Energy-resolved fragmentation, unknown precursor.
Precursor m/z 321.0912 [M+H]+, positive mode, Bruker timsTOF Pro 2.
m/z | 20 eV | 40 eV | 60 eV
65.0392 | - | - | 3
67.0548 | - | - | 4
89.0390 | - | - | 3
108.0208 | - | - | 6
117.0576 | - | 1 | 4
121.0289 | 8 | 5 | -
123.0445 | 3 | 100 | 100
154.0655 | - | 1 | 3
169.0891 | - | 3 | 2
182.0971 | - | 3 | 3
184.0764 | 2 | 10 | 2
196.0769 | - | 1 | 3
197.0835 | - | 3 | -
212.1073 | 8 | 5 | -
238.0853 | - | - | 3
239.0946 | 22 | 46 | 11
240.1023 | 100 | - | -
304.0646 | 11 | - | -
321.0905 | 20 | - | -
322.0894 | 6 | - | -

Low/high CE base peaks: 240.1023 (C15H14NO2+) / 123.0445 (C7H7O2+).
Anyone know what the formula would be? C15H16N2O4S. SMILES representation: CCc1ccc(C(=O)N2CCc3ccc(S(N)(=O)=O)cc32)o1.
